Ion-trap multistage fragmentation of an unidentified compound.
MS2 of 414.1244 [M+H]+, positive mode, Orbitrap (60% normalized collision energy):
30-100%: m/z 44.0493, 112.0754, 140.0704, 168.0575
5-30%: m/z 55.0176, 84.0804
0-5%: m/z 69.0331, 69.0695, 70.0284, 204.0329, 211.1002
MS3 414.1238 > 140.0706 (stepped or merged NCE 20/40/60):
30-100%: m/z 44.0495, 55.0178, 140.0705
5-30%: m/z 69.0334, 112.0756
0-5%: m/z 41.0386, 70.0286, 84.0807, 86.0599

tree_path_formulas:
C18H25ClN3O4S+ -(C11H15ClN2O2S)-> C7H10NO2+
Question: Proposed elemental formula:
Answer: C18H24ClN3O4S
Question: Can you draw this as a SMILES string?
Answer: Cc1ccc(Cl)cc1N1CCN(S(=O)(=O)CCN2C(=O)CCCC2=O)CC1
